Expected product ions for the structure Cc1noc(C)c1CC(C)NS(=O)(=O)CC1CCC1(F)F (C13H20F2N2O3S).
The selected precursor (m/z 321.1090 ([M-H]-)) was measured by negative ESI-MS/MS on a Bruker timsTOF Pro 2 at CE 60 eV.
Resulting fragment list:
63.961|100%(O2S-) 64.970|83%(HO2S-) 79.980|82%(H2NO2S-) 110.060|56%(C6H8NO-) 121.049|30% 124.076|30%(C7H10NO-) 33.020|3% 108.011|3% 223.059|3%
